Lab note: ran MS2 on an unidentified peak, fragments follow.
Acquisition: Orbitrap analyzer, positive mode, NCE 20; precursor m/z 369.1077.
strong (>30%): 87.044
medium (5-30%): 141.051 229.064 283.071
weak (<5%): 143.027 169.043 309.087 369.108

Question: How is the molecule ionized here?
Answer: [M+H]+
Question: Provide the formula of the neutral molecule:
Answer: C17H18F2N2O3S
Question: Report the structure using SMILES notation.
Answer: CC(c1cc(F)ccc1F)N(C)C(=O)c1cnc(C2(C)OCCO2)s1
